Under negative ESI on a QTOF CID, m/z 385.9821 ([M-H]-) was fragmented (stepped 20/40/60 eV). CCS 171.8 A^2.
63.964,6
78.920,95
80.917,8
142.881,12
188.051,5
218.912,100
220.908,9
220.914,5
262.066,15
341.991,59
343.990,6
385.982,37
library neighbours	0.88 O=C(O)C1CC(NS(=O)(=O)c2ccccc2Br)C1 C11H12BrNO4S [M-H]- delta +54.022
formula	C13H14BrN3O4S
precursor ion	C13H13BrN3O4S-
smiles	Cc1nn(C)c(C)c1NS(=O)(=O)c1cc(C(=O)O)ccc1Br
